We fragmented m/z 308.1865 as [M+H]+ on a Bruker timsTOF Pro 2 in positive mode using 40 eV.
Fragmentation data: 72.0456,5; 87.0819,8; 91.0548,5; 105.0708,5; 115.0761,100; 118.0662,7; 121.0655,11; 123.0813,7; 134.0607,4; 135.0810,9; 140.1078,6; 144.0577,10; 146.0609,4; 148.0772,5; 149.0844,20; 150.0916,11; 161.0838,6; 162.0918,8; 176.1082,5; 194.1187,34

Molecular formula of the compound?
C17H25NO4
What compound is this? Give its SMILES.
COc1cccc(C2CN(CCC(C)(C)C(=O)O)CCO2)c1
Chemical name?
4-[2-(3-methoxyphenyl)morpholin-4-yl]-2,2-dimethylbutanoic acid
